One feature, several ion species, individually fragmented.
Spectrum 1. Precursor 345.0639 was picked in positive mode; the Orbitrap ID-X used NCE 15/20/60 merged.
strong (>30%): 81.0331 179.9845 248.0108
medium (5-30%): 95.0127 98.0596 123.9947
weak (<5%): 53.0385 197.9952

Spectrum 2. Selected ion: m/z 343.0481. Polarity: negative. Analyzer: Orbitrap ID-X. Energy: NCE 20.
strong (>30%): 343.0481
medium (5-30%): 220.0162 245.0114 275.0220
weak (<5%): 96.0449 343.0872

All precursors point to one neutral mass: 344.0566 from 345.0639 as [M+H]+, 344.0554 from 343.0481 as [M-H]-.
Formula: C17H13ClN2O4
Fragments: from the [M+H]+ precursor, 248.0108 C12H7ClNO3+; 179.9845 C8H3ClNO2+; 98.0596 C5H8NO+; 95.0127 C5H3O2+; 81.0331 C5H5O+
Smiles: c1(C(=O)Nc2ccc(Cl)cc2C(=O)NCc2ccco2)ccco1
Name: N-(4-chloro-2-{[(2-furylmethyl)amino]carbonyl}phenyl)-2-furamide
